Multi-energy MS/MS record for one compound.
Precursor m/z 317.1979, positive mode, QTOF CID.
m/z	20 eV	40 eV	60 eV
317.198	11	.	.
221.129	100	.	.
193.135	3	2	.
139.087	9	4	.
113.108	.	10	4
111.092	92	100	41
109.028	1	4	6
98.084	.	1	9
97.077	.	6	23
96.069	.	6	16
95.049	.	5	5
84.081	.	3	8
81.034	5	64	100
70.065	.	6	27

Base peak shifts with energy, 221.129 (C12H17N2O2+) first, then 81.034 (C5H5O+) at the top of the ramp.
Precursor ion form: [M+H]+. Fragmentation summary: 221.129 C12H17N2O2+, 111.092 C6H11N2+, 97.077 C5H9N2+, 96.069 C5H8N2+, 81.034 C5H5O+, 70.065 C4H8N+. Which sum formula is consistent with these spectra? C17H24N4O2. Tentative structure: Cc1cc(C)n(Cc2ccc(C(=O)N3CCN(C)CC3C)o2)n1.
